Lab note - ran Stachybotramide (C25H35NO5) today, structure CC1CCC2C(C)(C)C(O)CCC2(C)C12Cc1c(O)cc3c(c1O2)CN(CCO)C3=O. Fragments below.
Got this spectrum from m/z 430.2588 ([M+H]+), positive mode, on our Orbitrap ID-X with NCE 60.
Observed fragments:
[81.0698|0.132; 95.0855|0.279; 176.0710|0.163; 178.0502|0.271; 187.0755|0.236; 191.0578|0.199; 204.0658|0.653; 205.0736|0.407; 216.0659|0.181; 222.0765|1.000; 223.0842|0.155; 260.0919|0.452]
